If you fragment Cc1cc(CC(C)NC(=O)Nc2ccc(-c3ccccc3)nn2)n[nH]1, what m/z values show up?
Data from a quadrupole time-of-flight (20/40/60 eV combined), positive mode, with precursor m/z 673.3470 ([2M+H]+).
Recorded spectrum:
123.092;202 <C7H11N2+>
140.119;972 <C7H14N3+>
172.088;33 <C10H10N3+>
198.067;381 <C11H8N3O+>
337.178;999 <C18H21N6O+>
